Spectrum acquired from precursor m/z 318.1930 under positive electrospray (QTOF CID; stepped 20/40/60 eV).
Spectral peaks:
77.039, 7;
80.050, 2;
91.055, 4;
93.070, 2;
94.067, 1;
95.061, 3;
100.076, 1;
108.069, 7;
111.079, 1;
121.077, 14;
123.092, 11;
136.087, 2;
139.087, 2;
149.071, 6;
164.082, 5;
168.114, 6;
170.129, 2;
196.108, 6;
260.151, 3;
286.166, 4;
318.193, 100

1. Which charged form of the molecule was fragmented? [M+H]+
2. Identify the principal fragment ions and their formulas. 286.166 C15H20N5O+, 196.108 C9H14N3O2+, 168.114 C8H14N3O+, 164.082 C8H10N3O+, 149.071 C8H9N2O+, 123.092 C7H11N2+, 121.077 C7H9N2+, 108.069 C6H8N2+
3. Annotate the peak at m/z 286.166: C15H20N5O+
4. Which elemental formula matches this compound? C16H23N5O2
5. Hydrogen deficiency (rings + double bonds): 8
6. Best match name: 3-ethyl-N-[1-(2-methoxyethyl)-3,5-dimethyl-1H-pyrazol-4-yl]-6-methylpyridazine-4-carboxamide
7. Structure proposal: CCc1nnc(C)cc1C(=O)Nc1c(C)nn(CCOC)c1C
